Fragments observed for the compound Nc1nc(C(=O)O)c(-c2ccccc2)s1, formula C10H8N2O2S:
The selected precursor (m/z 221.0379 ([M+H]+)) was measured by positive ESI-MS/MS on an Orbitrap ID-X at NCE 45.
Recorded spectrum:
strong (>30%): 89.0385 116.0495 133.0107 148.0215 175.0326 [C9H7N2S+] 221.0379 [C10H9N2O2S+]
medium (5-30%): 69.9746 121.0107 131.0603 134.0184 142.0525 144.0445 151.0213 160.0215 [C9H6NS+] 161.0044 203.0274 [C10H7N2OS+]
